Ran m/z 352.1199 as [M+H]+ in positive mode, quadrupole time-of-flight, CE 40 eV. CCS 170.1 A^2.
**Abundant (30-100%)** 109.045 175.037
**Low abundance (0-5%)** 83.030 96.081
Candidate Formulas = C13H14F5N5O (+2.2 ppm), C15H20F3NO3S (+2.9 ppm), C10H21ClF3N5OS (+5.4 ppm), C11H23ClFNO8 (+8.5 ppm), C14H20ClF2N3O3 (-10.0 ppm); 82 CHNOPSFCl formulas within 10 ppm
Formula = C15H20F3NO3S
Fragments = 175.037 C8H6F3O+
Groups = sulfone; secondary amine; benzene ring; trifluoromethyl
Smiles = CS(=O)(=O)C1CCCCC1NCc1ccccc1OC(F)(F)F
